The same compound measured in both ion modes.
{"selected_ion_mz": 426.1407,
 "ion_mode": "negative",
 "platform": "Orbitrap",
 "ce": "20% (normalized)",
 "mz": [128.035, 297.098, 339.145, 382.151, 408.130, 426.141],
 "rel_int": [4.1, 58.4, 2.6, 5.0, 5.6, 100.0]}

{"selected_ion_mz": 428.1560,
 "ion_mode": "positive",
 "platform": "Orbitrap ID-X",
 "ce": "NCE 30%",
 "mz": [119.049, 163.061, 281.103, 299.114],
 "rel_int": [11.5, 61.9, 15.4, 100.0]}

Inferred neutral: 427.1480 from 426.1407 as [M-H]-, 427.1487 from 428.1560 as [M+H]+
- Determine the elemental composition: C20H21N5O6
- Assign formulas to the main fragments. from the [M+H]+ precursor, 281.103 C15H13N4O2+; 163.061 C7H7N4O+; 119.049 C8H7O+
- What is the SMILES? Nc1nc(=O)c2c(CCc3ccc(C(=O)NC(CCC(=O)O)C(=O)O)cc3)c[nH]c2[nH]1
